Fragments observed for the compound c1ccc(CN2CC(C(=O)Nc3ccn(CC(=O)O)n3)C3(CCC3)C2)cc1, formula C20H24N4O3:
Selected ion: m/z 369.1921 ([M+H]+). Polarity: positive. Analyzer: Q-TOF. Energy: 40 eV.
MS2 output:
masses = { 91.0552,136.0767,142.0619,186.1027,200.1073,228.1393,232.1087,248.1036 };
heights = { 100,9,7,4,4,34,11,5 };
